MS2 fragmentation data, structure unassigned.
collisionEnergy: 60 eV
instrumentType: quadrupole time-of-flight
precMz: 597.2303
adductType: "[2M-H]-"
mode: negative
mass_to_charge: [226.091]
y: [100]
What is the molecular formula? C14H21NO4S. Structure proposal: CCc1ccccc1S(=O)(=O)N(CCC(=O)O)C(C)C. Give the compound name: 3-[N-(propan-2-yl)-2-ethylbenzenesulfonamido]propanoic acid.
